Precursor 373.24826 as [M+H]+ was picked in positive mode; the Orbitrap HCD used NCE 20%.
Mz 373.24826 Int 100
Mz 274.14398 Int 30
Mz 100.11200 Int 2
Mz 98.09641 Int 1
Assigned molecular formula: C22H32N2O3. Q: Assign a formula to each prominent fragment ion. 274.14398 C16H20NO3+. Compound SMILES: CC1CCN(C2CCC(NC(=O)CC3COc4ccccc4O3)CC2)CC1.
